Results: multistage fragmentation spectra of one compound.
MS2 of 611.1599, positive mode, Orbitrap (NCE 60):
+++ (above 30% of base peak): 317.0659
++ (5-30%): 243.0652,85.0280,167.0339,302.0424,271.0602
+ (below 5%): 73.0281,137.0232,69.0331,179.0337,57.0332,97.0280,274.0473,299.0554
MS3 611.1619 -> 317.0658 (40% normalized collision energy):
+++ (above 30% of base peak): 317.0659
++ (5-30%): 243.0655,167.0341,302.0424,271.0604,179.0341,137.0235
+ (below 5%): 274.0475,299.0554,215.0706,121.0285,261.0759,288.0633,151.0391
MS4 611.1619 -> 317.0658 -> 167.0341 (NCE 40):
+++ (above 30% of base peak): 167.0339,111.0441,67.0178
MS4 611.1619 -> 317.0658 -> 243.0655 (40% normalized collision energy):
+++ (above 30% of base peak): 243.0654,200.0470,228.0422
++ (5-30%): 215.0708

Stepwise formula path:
C27H31O16+ -(C11H18O9)-> C16H13O7+ -(C8H6O3)-> C8H7O4+
C27H31O16+ -(C11H18O9)-> C16H13O7+ -(C2H2O3)-> C14H11O4+
ADDUCT: [M+H]+
FORMULA: C27H30O16
SMILES: OC1C(O)C(CO)OC(Oc2c(-c3ccc(O)c(O)c3)oc3cc(OC)cc(O)c3c2=O)C1OC1OCC(O)C(O)C1O
